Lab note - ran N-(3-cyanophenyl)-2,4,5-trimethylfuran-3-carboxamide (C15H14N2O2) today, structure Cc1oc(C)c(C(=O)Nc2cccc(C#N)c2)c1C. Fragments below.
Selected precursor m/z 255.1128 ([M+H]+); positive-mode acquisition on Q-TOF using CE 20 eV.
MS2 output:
# Peak m/z	rel_int	Annotation
111.0807	0.34	C7H11O+
137.0604	1.00	C8H9O2+
145.0405	0.05	C8H5N2O+
255.1134	0.19	C15H15N2O2+
Ion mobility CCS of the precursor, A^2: 163.3
